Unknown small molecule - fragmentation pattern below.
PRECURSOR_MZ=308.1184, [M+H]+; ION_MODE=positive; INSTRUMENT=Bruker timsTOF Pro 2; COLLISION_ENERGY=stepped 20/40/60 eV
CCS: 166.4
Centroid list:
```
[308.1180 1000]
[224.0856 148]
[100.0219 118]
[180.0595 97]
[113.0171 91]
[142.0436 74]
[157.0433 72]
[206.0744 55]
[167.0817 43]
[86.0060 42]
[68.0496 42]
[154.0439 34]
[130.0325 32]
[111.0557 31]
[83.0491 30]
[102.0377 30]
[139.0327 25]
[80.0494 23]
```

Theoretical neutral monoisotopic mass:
307.1103
Main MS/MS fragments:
224.0856 C10H14N3OS+; 180.0595 C8H10N3S+; 113.0171 C4H5N2S+
The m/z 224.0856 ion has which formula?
C10H14N3OS+
Candidate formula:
C13H17N5O2S
Ring/double-bond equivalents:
8
Which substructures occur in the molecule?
aniline nitrogen
Structure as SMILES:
C1(c2nc(C)no2)CCC(CNc2nc(C3CC3)ns2)O1
